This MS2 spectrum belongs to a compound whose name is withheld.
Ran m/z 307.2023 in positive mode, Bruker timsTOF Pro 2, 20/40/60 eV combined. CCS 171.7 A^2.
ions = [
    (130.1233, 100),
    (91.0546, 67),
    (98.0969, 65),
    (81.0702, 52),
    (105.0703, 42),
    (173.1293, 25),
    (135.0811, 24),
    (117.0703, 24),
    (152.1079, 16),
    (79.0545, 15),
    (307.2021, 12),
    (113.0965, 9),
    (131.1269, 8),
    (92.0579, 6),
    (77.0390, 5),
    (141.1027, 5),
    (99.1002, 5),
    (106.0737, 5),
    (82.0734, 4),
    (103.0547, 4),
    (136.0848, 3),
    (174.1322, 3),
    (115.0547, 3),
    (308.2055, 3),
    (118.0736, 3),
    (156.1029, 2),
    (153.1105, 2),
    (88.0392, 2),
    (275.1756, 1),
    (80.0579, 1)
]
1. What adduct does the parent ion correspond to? [M+H]+
2. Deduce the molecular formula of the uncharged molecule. C17H26N2O3
3. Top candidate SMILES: COC1CCCCC1NC(=O)NC(CCO)c1ccccc1
